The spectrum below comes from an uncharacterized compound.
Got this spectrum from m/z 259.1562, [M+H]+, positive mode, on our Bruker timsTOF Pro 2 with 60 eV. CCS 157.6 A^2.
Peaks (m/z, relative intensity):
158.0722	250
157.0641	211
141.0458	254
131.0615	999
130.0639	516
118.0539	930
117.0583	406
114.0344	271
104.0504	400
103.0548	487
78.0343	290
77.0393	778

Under [M+H]+, neutral M equals 259.1562 - 1.0073 = 258.1489 Da.
Considering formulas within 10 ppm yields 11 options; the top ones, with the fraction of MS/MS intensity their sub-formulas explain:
C11H19FN4O2 -1.1 ppm, 41%
C12H23N2O2P -3.1 ppm, 25%
C14H18N4O +3.3 ppm, 91%
C7H15FN10 +9.3 ppm, 91%
C11H22N4OS -9.7 ppm, 18%
Explained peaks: C14H18N4O ties C7H15FN10. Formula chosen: C14H18N4O (+3.3 ppm, RDBE 8).
Fragment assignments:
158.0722 C9H8N3+, loss of C5H11NO
141.0458 C9H5N2+, loss of C5H14N2O
131.0615 C8H7N2+, loss of C6H12N2O
118.0539 C7H6N2+, loss of C7H13N2O
78.0343 C5H4N+, loss of C9H15N3O
Cleaved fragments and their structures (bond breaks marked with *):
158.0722 *Cc1c[nH]nc1-c1cccnc1
78.0343 *c1cccnc1
Candidate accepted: c1cncc(-c2n[nH]cc2CNC2CCCOC2)c1, C14H18N4O.
